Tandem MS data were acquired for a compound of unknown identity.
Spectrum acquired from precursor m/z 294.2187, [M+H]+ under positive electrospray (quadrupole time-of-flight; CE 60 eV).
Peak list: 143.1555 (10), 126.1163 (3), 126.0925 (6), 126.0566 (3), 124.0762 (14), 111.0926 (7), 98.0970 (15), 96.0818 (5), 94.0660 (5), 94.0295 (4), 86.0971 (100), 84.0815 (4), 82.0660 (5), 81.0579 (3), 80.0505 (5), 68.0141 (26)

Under [M+H]+, neutral M equals 294.2187 - 1.0073 = 293.2114 Da.
Q: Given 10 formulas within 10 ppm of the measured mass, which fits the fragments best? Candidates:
C9H27N9S +1.4 ppm, 73%
C16H27N3O2 +3.7 ppm, 100%
C11H25F2N7 -8.6 ppm, 80%
C11H25F2N7 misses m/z 68.0141; C16H27N3O2 gets it as C3H2NO+.
Top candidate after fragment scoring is C16H27N3O2 at +3.7 ppm with RDBE 5.
Major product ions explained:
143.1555 C8H19N2+, loss of C8H9NO2
126.0925 C7H12NO+, loss of C9H16N2O
124.0762 C7H10NO+, loss of C9H18N2O
111.0926 C6H11N2+, loss of C10H17NO2
98.0970 C6H12N+, loss of C10H16N2O2
86.0971 C5H12N+, loss of C11H16N2O2
82.0660 C5H8N+, loss of C11H20N2O2
80.0505 C5H6N+, loss of C11H22N2O2
68.0141 C3H2NO+, loss of C13H26N2O
Pieces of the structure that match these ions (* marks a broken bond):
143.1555 *N1CC(C)N(CC)CC1C
126.0925 *c1cc(C(C)CC)no1
124.0762 *c1cc(C(C)CC)no1
111.0926 *N1CC(C)N(*)CC1C
Annotation: CCC(C)c1cc(C(=O)N2CC(C)N(CC)CC2C)on1, C16H27N3O2
